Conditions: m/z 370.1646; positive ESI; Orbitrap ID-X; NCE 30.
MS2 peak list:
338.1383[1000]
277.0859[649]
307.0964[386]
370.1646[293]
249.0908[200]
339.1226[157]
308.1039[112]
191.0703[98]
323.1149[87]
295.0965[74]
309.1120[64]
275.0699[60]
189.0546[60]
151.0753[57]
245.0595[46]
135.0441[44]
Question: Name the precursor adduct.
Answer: [M+H]+
Question: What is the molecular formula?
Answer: C21H23NO5
Question: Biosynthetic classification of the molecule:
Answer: Alkaloids / Tyrosine alkaloids / Isoquinoline alkaloids
Question: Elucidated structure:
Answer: c12c(ccc3c1OCO3)CC1(OC)c3cc(O)c(OC)cc3CCN(C)C21
